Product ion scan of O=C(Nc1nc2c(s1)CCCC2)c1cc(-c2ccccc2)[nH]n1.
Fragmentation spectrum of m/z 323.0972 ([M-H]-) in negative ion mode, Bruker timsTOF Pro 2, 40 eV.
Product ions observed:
m/z 119.061: 3 | m/z 126.039: 22 "C6H8NS-" | m/z 143.061: 61 "C9H7N2-" | m/z 153.049: 100 "C7H9N2S-" | m/z 168.056: 6 "C10H6N3-" | m/z 177.049: 16 | m/z 186.066: 3 "C10H8N3O-" | m/z 203.029: 2 | m/z 211.063: 15 | m/z 253.081: 2 | m/z 262.098: 39 | m/z 268.055: 3 "C14H10N3OS-" | m/z 278.076: 4 | m/z 296.085: 5 "C16H14N3OS-" | m/z 323.096: 13 "C17H15N4OS-"
CCS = 183.7
